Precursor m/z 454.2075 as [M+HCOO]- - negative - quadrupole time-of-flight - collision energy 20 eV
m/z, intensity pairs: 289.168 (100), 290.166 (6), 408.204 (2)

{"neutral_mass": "409.2114", "candidate_formulas": "C23H25F2N5 (+3.7 ppm), C19H30F3NO5 (+4.1 ppm), C22H27N5O3 (-5.1 ppm); 66 CHNOPSFCl formulas within 10 ppm", "formula": "C22H27N5O3", "fragments": "289.168 C15H21N4O2-", "smiles": "O=C(Nc1ccc(N2CCOCC2)nc1)C1CCN(C(=O)Nc2ccccc2)CC1"}
